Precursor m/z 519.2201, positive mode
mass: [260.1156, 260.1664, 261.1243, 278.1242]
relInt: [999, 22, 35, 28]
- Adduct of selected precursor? [2M+H]+
- Empirical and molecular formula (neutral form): C12H13N5O2
- Identify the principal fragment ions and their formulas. 260.1156 C12H14N5O2+
- Rings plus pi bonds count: 9
- Which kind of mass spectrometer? Bruker timsTOF Pro 2
- Energy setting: 20 eV
- Collision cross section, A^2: 226.0
